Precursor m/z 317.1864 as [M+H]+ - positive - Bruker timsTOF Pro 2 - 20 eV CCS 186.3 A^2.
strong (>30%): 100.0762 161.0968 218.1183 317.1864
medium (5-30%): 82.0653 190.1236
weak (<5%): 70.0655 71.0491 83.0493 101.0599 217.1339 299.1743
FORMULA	C18H24N2O3
SMILES	c1cc(C(C)(C)C)ccc1C(=O)NCC(=O)N1CCC12COC2
